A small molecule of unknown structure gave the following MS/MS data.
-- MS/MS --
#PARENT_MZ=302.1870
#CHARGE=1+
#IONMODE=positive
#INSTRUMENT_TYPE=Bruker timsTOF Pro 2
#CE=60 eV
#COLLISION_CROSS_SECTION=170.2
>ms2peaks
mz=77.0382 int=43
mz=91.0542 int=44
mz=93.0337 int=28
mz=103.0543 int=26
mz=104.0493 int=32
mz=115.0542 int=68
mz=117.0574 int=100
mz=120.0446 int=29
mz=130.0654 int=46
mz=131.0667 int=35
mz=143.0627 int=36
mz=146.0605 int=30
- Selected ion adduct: [M+H]+
- Neutral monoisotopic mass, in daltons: 301.1790
- Annotated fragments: 93.0337 C6H5O+; 91.0542 C7H7+; 77.0382 C6H5+
- Annotate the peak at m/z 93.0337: C6H5O+
- Which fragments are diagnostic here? 77.0382 = phenyl
- What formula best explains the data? C17H23N3O2
- DBE: 8
- Structure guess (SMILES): CCC1(CNCc2ccnn2-c2ccccc2OC)COC1
- What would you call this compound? [(3-ethyloxetan-3-yl)methyl]({[1-(2-methoxyphenyl)-1H-pyrazol-5-yl]methyl})amine
